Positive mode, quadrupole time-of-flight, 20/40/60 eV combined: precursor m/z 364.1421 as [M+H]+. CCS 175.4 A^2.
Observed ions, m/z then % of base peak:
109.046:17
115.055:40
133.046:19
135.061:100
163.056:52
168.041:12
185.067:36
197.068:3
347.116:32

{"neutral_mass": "363.1343", "formula": "C16H18FN5O4", "smiles": "c1(CC)[nH]nc(C(=O)NCC(Cc2ccc(F)cc2)C(N)=O)c1[N+](=O)[O-]"}
